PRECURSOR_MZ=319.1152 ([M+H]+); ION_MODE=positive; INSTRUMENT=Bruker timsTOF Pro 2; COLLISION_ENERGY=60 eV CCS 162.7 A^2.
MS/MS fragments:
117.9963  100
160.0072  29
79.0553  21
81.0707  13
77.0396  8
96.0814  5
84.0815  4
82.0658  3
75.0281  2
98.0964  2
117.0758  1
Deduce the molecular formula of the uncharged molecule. C13H22N2O3S2
Double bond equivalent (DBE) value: 4
Structure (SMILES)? CCSC1CCCCN(S(=O)(=O)c2c(C)noc2C)C1
